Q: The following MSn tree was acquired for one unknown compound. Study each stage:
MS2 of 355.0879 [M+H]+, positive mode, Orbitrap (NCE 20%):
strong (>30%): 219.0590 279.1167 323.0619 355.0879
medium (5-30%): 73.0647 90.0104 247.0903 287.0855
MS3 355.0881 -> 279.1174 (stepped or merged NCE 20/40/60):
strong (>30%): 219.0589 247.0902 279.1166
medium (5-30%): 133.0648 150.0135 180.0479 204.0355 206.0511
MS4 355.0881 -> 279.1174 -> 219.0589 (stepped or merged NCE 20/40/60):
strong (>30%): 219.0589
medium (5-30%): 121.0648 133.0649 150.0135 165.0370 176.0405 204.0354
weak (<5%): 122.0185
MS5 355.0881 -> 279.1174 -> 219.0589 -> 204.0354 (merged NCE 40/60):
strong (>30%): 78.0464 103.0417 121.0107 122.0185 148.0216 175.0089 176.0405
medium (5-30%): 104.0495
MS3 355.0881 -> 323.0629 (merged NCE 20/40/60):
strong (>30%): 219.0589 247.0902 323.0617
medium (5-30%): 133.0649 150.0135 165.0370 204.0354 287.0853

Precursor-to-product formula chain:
C16H20ClN2O3S+ -(C2HClO)-> C14H19N2O2S+ -(C3H8O)-> C11H11N2OS+ -(CH3)-> C10H8N2OS+
C16H20ClN2O3S+ -(CH4O)-> C15H16ClN2O2S+
1. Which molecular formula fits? C16H19ClN2O3S
2. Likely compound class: Benzenoids > Phenol ethers > Anisoles
3. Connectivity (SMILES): COCCCN(C(=O)CCl)c1nc(-c2ccc(OC)cc2)cs1
